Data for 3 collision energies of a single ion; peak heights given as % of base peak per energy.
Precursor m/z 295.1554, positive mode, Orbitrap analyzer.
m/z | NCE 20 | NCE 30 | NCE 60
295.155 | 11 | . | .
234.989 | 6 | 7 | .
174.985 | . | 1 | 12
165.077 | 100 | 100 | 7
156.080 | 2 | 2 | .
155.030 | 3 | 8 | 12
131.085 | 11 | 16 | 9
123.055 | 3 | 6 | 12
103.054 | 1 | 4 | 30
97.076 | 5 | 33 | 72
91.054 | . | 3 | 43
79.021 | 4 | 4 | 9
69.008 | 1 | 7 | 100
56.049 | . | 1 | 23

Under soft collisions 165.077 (C7H9N4O+) leads; under hard collisions 69.008 (C2HN2O+) leads.
Q: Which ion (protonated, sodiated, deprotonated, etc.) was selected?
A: [M+H]+
Q: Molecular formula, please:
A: C17H18N4O
Q: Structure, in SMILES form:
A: Cc1cnn(C)c1-c1nc(C2(c3ccccc3)CCC2)no1
